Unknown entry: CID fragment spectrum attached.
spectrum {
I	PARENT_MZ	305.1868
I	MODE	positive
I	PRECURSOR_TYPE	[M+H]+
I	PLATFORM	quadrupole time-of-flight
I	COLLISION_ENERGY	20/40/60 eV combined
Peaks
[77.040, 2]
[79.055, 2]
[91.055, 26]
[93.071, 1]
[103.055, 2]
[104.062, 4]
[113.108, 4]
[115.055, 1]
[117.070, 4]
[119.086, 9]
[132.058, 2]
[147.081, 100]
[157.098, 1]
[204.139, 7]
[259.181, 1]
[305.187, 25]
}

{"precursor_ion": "C17H25N2O3+", "formula": "C17H24N2O3", "rdbe": "7", "groups": "carboxylic acid; amide; tertiary amine; benzene ring", "smiles": "CC(C)c1ccc(C(=O)N2CCCN(CC(=O)O)CC2)cc1"}
